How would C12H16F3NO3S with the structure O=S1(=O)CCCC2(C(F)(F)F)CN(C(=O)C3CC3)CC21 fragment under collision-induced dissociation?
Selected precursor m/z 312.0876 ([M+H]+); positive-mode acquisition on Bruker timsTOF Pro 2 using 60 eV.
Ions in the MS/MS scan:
68.052	10
91.056	13
109.045	17
110.097	34
111.062	14
136.037	76
215.036	72
244.061	100
Ion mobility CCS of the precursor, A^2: 159.2
